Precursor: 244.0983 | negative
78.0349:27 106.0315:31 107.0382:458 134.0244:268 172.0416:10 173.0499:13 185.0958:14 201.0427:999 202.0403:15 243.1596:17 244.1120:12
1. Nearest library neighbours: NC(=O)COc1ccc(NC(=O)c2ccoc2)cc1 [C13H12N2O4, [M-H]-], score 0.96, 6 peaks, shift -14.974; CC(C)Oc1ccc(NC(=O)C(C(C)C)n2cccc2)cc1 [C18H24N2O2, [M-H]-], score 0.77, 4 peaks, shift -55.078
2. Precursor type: [M-H]-
3. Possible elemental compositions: C14H15NO3 (+1.6 ppm), C9H18F3NOS (-2.2 ppm), C7H12FN7O2 (+7.9 ppm); 12 CHNOPSFCl formulas within 10 ppm
4. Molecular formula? C14H15NO3
5. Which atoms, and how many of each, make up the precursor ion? C14H14NO3-
6. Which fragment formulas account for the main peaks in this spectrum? 201.0427 C11H7NO3-, 134.0244 C7H4NO2-, 107.0382 C6H5NO-
7. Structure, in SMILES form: CC(C)Oc1ccc(NC(=O)c2ccoc2)cc1
8. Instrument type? Bruker timsTOF Pro 2
9. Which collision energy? 20/40/60 eV combined
10. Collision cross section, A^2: 161.6
